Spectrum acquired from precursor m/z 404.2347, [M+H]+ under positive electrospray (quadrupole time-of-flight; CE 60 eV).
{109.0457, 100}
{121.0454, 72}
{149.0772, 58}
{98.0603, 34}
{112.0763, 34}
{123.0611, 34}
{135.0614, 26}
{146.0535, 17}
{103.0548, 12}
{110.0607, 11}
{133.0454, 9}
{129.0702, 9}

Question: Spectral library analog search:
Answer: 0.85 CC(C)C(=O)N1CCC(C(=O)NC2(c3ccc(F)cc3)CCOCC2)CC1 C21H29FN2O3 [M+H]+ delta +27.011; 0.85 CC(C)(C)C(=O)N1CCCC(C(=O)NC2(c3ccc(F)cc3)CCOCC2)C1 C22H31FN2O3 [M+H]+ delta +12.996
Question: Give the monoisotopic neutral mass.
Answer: 403.2271
Question: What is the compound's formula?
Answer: C22H30FN3O3
Question: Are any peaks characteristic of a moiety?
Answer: 109.0457 = fluorobenzyl
Question: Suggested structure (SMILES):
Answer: O=C(NC1(c2ccc(F)cc2)CCOCC1)C1CCN(C(=O)N2CCCC2)CC1
